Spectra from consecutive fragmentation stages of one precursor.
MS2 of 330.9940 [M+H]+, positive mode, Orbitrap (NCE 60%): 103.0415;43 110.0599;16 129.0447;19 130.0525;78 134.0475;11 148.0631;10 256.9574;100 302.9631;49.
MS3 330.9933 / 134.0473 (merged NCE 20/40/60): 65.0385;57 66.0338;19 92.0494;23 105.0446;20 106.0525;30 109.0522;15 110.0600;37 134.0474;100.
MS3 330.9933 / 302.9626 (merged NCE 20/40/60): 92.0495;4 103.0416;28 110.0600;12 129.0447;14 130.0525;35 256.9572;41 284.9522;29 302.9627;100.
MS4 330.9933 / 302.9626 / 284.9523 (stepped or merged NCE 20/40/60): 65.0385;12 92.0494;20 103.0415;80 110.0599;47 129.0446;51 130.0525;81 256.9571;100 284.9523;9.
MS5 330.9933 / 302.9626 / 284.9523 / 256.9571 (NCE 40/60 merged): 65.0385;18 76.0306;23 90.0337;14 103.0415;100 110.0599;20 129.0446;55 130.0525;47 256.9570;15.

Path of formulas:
C11H12IN2O2+, minus C2H4 gives C9H8IN2O2+, minus H2O gives C9H6IN2O+, minus CO gives C8H6IN2+
Question: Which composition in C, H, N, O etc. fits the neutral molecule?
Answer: C11H11IN2O2
Question: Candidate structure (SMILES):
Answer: CCOC(=O)c1nc2cc(C)ccn2c1I
